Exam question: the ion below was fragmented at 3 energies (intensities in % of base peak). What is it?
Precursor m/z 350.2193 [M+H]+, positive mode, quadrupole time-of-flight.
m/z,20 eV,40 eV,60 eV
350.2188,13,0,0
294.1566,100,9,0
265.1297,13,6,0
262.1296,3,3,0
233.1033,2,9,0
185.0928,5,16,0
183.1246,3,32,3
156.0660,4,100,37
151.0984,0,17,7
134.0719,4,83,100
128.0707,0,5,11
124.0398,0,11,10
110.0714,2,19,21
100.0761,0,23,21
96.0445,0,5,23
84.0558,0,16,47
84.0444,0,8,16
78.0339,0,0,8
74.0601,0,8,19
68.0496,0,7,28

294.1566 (C13H20N5O3+) rules the low-energy spectrum, and 134.0719 (C7H8N3+) rules the high-energy one.
fragments	294.1566 C13H20N5O3+, 265.1297 C12H17N4O3+, 185.0928 C8H13N2O3+, 183.1246 C8H15N4O+, 156.0660 C7H10NO3+, 151.0984 C7H11N4+, 134.0719 C7H8N3+, 128.0707 C6H10NO2+
formula	C17H27N5O3
smiles	O(C)C1CC(c2nc(C)n[nH]2)N(C(=O)C2CC(=O)N(C(C)(C)C)C2)C1
